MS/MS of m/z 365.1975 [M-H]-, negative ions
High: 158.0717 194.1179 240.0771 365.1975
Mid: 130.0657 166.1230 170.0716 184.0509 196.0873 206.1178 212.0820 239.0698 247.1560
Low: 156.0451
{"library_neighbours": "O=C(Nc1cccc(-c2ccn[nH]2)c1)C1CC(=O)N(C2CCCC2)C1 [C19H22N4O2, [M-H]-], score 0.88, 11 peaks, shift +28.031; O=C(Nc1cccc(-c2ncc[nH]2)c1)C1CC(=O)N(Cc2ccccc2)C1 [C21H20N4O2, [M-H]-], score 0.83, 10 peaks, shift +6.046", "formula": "C21H26N4O2", "rdbe": "11", "smiles": "CC1CCC(N2CC(C(=O)Nc3cn[nH]c3-c3ccccc3)CC2=O)CC1", "instrument": "Orbitrap ID-X", "collision_energy": "NCE 45%"}
